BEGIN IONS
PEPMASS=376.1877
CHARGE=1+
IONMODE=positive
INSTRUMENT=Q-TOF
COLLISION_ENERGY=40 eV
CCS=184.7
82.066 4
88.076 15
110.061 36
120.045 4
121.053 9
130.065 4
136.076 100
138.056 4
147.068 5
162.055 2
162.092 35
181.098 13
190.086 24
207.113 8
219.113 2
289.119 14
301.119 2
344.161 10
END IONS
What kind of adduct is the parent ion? [M+H]+. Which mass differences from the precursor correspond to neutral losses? CH4O (methanol) to 344.161. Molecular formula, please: C19H25N3O5. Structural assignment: COCCN1CC(C(=O)NC2CCN(c3ccccc3OC)C2=O)CC1=O.
